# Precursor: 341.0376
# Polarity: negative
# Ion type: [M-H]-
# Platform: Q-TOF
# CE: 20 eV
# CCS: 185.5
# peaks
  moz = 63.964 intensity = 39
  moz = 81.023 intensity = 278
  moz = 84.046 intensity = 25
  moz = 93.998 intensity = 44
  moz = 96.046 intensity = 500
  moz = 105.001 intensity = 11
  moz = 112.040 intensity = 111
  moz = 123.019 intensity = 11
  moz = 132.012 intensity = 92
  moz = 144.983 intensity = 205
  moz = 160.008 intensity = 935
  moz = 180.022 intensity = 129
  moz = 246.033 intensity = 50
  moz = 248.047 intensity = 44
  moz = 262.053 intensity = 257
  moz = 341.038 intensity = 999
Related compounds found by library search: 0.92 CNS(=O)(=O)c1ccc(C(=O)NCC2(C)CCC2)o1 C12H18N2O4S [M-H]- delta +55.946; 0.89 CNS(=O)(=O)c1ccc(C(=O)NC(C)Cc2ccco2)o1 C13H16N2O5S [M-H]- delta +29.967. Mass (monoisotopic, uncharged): 342.0441. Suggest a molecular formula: C14H15ClN2O4S. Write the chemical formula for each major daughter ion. 262.053 C13H12NO3S-, 180.022 C9H7ClNO-, 160.008 C5H6NO3S-, 132.012 C4H6NO2S-, 112.040 C5H6NO2-. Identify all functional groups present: amide, sulfonamide, benzene ring, furan, aryl chloride. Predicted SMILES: CNS(=O)(=O)c1ccc(C(=O)NC(C)c2ccc(Cl)cc2)o1.
